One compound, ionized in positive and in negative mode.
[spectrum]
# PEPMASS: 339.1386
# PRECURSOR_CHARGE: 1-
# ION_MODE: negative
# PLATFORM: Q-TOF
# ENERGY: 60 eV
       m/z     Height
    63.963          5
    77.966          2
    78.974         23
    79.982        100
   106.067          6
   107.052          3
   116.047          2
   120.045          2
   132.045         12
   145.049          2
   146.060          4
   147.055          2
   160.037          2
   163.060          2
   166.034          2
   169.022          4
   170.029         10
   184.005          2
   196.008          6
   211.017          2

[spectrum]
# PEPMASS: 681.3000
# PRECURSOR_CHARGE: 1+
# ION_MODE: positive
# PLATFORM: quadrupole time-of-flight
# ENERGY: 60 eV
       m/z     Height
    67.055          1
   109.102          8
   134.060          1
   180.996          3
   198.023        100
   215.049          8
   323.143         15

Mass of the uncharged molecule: 340.1459 from 339.1386 as [M-H]-; 340.1464 from 681.3000 as [2M+H]+.
FORMULA	C16H24N2O4S
FRAGMENTS	from the [2M+H]+ precursor, 198.023 C8H8NO3S+; 180.996 C8H5O3S+; 109.102 C8H13+
SMILES	Cc1c(C(=O)NCC2(O)CCCCCC2)cccc1S(N)(=O)=O
